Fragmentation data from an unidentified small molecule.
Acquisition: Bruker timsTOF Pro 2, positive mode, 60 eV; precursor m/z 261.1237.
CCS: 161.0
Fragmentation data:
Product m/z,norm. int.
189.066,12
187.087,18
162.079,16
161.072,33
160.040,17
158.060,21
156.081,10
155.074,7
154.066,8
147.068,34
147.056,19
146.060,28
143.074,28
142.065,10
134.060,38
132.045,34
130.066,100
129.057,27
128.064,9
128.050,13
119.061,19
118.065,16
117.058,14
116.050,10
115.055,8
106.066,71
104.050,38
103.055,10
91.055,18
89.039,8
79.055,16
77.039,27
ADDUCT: [M+H]+
FORMULA: C14H16N2O3
SMILES: C1(C(=O)Nc2cccc3c2CN(C)C3=O)CCCO1
